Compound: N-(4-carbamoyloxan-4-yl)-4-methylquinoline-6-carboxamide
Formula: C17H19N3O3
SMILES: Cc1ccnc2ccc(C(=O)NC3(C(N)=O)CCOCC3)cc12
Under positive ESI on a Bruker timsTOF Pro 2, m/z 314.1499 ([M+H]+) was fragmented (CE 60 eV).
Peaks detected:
│ mass/charge │ Relative │ ion │
│ 143.073 │ 100 │ C10H9N+ │
│ 239.119 │ 39 │ C15H15N2O+ │
│ 186.092 │ 29 │  │
│ 142.066 │ 18 │ C10H8N+ │
│ 187.089 │ 13 │ C11H11N2O+ │
│ 211.124 │ 11 │ C14H15N2+ │
│ 170.081 │ 8 │  │
│ 158.097 │ 8 │  │
CCS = 179.5
